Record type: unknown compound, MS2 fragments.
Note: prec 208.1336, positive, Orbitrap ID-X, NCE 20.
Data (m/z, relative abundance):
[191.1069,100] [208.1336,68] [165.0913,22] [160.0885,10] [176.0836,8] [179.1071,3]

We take [M+H]+, so the intact neutral weighs 208.1336 - 1.0073 = 207.1263 Da.
Note: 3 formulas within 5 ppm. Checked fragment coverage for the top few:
C5H17N7S -1.4 ppm, 0%
C12H17NO2 +1.9 ppm, 100%
C9H18FNO3 -3.6 ppm, 0%
Unlike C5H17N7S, C12H17NO2 can explain m/z 160.0885, namely as C11H12O+.
Selected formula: C12H17NO2 (error +1.9 ppm, RDBE 5).
Key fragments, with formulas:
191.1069 C12H15O2+, loss of ammonia (H3N)
176.0836 C11H12O2+, loss of CH6N
165.0913 C10H13O2+, loss of C2H5N
160.0885 C11H12O+, loss of CH6NO
These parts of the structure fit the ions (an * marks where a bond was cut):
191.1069 *CCc1cc(OC)c(OC)cc1C(*)C
176.0836 *Cc1cc(OC)c(OC)cc1C(*)C
Identity: Salsolidine, C12H17NO2, structure COc1cc2c(cc1OC)C(C)NCC2.
Natural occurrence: Alhagi maurorum
